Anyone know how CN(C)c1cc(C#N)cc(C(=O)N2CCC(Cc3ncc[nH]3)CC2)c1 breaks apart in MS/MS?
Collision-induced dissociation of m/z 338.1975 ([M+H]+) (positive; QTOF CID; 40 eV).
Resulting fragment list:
104.0502 3
117.0578 2
118.0655 7
128.0500 2
130.0531 6
145.0767 100
149.1078 4
173.0717 90
338.1979 5
Ion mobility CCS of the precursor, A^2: 188.3
